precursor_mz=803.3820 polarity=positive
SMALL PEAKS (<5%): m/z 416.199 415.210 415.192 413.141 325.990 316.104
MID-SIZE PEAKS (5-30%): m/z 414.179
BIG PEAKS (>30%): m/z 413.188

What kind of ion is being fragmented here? [2M+Na]+
Formula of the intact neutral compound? C21H30N2O3S
Ion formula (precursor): C42H60N4NaO6S2+
Instrument: Bruker timsTOF Pro 2
Collision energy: 40 eV
Collision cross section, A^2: 276.4
